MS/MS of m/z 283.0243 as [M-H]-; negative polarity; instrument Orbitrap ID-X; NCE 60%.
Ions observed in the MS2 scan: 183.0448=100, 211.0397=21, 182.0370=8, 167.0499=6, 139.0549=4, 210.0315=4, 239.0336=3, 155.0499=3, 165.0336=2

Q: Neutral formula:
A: C15H8O6
Q: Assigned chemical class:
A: Anthracenes / Anthracenecarboxylic acids and derivatives
Q: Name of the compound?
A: Rhein
Q: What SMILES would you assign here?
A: O=C(O)c1cc(O)c2c(c1)C(=O)c1cccc(O)c1C2=O
Q: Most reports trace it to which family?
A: Polygonaceae
